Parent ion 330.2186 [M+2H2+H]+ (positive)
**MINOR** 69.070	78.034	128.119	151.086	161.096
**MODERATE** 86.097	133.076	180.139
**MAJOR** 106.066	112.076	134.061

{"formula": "C19H23N3O2", "precursor_ion": "C19H28N3O2+", "smiles": "CCCc1ccc(C(=O)NCCC(=O)NCc2ccncc2)cc1", "instrument": "Bruker timsTOF Pro 2", "collision_energy": "40 eV", "ccs": "186.6"}
